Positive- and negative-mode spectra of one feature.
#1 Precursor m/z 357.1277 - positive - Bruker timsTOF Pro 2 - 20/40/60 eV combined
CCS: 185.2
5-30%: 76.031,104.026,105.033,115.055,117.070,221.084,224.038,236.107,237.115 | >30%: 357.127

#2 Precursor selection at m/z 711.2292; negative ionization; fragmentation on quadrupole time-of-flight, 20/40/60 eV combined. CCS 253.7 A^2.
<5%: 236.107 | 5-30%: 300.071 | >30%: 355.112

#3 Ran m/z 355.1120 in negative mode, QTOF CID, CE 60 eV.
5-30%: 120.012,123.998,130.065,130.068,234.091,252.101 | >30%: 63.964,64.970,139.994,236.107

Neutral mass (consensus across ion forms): 356.1204 from 357.1277 as [M+H]+; 356.1182 from 711.2292 as [2M-H]-; 356.1193 from 355.1120 as [M-H]-
1. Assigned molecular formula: C19H20N2O3S
2. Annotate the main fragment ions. from the [M-H]- precursor, 236.107 C16H14NO-; 139.994 C6H4O2S-; 120.012 C3H6NO2S-; 64.970 HO2S-; 63.964 O2S-
3. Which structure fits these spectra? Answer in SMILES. O=C(c1cccc(S(=O)(=O)NC2CC2)c1)N1CCc2ccccc2C1
